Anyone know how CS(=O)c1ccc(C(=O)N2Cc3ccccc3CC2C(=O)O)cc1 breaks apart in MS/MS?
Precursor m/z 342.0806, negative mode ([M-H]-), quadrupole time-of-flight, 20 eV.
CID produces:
130.067(16) "C9H8N-"|139.022(13) "C7H7OS-"|255.072(30)|270.096(19) "C16H16NOS-"|282.059(9) "C16H12NO2S-"|283.067(63) "C16H13NO2S-"|298.090(100) "C17H16NO2S-"|342.080(69) "C18H16NO4S-"
Ion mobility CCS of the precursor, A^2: 189.7
